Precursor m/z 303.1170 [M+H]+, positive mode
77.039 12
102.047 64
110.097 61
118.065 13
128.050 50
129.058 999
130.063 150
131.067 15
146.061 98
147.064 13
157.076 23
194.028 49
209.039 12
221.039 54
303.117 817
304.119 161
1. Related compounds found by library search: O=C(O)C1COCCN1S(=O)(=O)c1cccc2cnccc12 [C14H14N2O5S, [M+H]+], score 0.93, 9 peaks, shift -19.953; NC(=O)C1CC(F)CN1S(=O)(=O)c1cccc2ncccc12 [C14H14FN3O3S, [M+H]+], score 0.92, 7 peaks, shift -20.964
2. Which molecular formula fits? C16H18N2O2S
3. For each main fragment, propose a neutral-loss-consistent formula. 221.039 C10H9N2O2S+; 129.058 C9H7N+; 110.097 C7H12N+
4. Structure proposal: O=S(=O)(c1ccc2ncccc2c1)N1CC2(CCCC2)C1
5. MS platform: Bruker timsTOF Pro 2
6. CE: 20/40/60 eV combined
7. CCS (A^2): 177.5
